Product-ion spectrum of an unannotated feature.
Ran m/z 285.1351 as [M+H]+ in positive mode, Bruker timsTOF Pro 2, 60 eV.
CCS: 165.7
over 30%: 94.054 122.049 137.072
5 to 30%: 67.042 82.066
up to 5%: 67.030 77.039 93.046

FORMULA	C15H16N4O2
SMILES	CC(C)c1cc(C(=O)N2CC(=O)Nc3ccccc32)n[nH]1
